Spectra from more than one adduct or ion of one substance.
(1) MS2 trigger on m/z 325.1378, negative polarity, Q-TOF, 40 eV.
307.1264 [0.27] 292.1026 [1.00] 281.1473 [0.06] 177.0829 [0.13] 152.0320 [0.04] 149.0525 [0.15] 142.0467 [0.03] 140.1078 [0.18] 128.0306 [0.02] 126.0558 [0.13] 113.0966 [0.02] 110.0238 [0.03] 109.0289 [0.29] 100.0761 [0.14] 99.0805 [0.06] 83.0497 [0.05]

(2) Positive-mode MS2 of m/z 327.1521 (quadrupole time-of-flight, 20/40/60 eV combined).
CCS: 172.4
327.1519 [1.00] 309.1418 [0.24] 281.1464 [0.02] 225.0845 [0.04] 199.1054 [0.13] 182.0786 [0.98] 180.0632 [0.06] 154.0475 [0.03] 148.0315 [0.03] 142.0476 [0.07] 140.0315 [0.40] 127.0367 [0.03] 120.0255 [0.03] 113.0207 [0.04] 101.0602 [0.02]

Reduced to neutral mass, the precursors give 326.1451 from 325.1378 as [M-H]-; 326.1448 from 327.1521 as [M+H]+.
Molecular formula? C16H20F2N2O3. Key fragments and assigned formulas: from the [M+H]+ precursor, 309.1418 C16H19F2N2O2+; 199.1054 C10H13F2N2+; 182.0786 C10H10F2N+; 142.0476 C7H6F2N+; 140.0315 C7H4F2N+. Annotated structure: CC(C)(CC(=O)NC1CCN(c2ccc(F)cc2F)C1)C(=O)O. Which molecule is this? 3-{[1-(2,4-difluorophenyl)pyrrolidin-3-yl]carbamoyl}-2,2-dimethylpropanoic acid.
